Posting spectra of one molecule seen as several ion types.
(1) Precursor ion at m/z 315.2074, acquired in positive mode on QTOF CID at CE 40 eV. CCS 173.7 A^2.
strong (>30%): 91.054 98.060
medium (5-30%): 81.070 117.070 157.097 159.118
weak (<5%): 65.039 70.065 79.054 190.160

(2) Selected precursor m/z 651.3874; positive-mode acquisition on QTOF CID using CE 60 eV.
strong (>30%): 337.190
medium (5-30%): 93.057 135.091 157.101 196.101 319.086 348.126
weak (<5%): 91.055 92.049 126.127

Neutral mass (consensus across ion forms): 314.2001 from 315.2074 as [M+H]+, 314.1991 from 651.3874 as [2M+Na]+
Formula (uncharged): C19H26N2O2. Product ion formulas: from the [M+H]+ precursor, 157.097 C7H13N2O2+; 117.070 C9H9+; 98.060 C5H8NO+; 91.054 C7H7+; 81.070 C6H9+. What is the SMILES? CN(C(=O)C1CCCC(=O)N1)C1CCCCC1c1ccccc1.
